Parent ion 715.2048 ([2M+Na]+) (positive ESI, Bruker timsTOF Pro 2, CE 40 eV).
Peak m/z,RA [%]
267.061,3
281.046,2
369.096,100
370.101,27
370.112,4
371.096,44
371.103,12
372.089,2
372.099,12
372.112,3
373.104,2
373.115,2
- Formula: C18H19ClN2O3
